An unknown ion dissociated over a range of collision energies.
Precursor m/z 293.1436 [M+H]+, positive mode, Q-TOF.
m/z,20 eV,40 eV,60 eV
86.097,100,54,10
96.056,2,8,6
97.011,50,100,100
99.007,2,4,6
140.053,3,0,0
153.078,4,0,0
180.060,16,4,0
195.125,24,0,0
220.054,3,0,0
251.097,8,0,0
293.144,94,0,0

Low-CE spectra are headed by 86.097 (C5H12N+); high-CE spectra are headed by 97.011 (C5H5S+).
Major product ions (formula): 195.125 C9H15N4O+; 180.060 C8H10N3S+; 97.011 C5H5S+; 86.097 C5H12N+. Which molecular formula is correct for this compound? C14H20N4OS. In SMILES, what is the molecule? CC(C)N(C)CC(=O)Nc1ccnn1Cc1ccsc1.
